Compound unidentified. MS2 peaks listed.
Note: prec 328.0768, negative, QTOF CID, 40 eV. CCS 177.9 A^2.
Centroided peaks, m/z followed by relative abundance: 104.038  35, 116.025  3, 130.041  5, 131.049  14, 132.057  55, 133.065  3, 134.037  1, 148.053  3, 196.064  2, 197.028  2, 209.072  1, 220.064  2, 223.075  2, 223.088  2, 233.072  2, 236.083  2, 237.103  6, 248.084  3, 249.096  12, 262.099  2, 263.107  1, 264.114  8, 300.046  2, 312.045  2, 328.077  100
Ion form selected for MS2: [M-H]-. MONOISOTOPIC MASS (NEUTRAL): 329.0834. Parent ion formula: C16H14N3O3S-. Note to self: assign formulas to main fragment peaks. 133.065 C9H9O-; 132.057 C7H6N3-; 131.049 C9H7O-; 130.041 C7H4N3-; 116.025 C6H2N3-; 104.038 C6H4N2-. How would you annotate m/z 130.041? C7H4N3-. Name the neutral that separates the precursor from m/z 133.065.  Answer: C7H5N3O2S. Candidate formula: C16H15N3O3S. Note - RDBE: 11. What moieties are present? aniline nitrogen; nitrile; sulfonamide; benzene ring; pyridine. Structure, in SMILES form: Cc1cc(C#N)cc(NS(=O)(=O)c2ccc3c(c2)CC(C)O3)n1.
